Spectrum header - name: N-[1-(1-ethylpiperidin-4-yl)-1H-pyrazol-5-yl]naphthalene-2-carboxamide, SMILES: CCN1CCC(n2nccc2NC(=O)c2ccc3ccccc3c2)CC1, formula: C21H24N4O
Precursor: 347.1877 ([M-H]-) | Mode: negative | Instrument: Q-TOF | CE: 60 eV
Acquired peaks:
108.021: 1.00 C4H2N3O-
127.055: 0.10 C10H7-
195.056: 0.04
234.068: 0.09 C14H8N3O-
236.083: 0.11 C14H10N3O-
248.084: 0.05 C15H10N3O-
262.099: 0.11 C16H12N3O-
CCS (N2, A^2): 194.1
